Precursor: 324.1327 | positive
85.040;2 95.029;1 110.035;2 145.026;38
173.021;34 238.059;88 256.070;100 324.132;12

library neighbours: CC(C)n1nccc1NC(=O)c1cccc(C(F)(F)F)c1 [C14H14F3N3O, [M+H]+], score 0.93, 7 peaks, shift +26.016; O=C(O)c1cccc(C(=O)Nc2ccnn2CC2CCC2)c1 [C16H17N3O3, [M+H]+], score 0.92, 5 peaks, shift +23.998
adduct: [M+H]+
formula: C16H16F3N3O
precursor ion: C16H17F3N3O+
fragments: 256.070 C11H9F3N3O+; 238.059 C11H7F3N3+; 173.021 C8H4F3O+; 145.026 C7H4F3+
smiles: O=C(Nc1ccnn1C1CCCC1)c1ccc(C(F)(F)F)cc1
name: N-(1-cyclopentyl-1H-pyrazol-5-yl)-4-(trifluoromethyl)benzamide
instrument: Bruker timsTOF Pro 2
collision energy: 20/40/60 eV combined
ccs: 177.3
